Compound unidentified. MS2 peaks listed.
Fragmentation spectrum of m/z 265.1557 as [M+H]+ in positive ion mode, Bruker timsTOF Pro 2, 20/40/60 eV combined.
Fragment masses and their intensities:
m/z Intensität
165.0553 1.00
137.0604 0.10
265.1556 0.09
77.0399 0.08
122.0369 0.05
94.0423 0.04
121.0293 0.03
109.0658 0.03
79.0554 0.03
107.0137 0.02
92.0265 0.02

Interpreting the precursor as [M+H]+ gives M = 265.1557 - 1.0073, i.e. 264.1484 Da.
With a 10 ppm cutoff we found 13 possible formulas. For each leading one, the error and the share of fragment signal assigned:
C7H20N8OS +1.3 ppm, 88%
C14H20N2O3 +3.9 ppm, 100%
C9H21ClN6O +7.1 ppm, 91%
C8H21N6O2P +7.8 ppm, 83%
C7H17FN8O2 +9.7 ppm, 96%
Fragment-based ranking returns C14H20N2O3; error = +3.9 ppm, RDBE = 6.
Can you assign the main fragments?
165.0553 C9H9O3+, loss of C5H12N2
137.0604 C8H9O2+, loss of C6H12N2O
122.0369 C7H6O2+, loss of C7H15N2O
94.0423 C6H6O+, loss of C8H15N2O2
77.0399 C6H5+, loss of C8H16N2O3; phenyl
Fragment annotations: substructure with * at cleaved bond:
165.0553 *C(=O)c1ccc(OC)c(OC)c1
137.0604 *c1ccc(OC)c(OC)c1
This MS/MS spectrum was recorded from COc1ccc(C(=O)N2CCC(CN)C2)cc1OC, which has the formula C14H20N2O3.
